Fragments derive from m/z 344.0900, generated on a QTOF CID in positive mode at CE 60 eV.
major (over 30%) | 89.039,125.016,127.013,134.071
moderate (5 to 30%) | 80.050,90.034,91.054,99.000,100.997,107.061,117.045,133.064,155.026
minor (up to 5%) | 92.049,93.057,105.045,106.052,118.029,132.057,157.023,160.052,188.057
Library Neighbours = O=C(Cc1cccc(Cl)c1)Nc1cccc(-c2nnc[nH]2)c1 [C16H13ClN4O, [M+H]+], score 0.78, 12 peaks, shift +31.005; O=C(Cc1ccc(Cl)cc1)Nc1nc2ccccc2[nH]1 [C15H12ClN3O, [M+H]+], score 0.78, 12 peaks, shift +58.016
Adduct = [M+H]+
Neutral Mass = 343.0836
Formula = C16H14ClN5O2
Diagnostic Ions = 125.016 = chlorobenzyl; 91.054 = benzyl/tropylium
Smiles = COc1ccc(Cl)cc1CC(=O)Nc1cccc(-n2cnnn2)c1
